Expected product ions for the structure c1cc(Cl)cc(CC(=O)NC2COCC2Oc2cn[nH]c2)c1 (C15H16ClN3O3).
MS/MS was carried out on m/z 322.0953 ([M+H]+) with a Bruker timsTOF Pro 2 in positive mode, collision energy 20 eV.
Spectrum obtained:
high (over 30%):
322.096 [C15H17ClN3O3+]	170.093 [C7H12N3O2+]
mid (5 to 30%):
125.016 [C7H6Cl+]	135.057	153.067	304.086 [C15H15ClN3O2+]	170.038 [C8H9ClNO+]	152.083 [C7H10N3O+]	126.067 [C5H8N3O+]
low (up to 5%):
107.062	98.061 [C5H8NO+]	143.083 [C6H11N2O2+]	222.067 [C13H8N3O+]
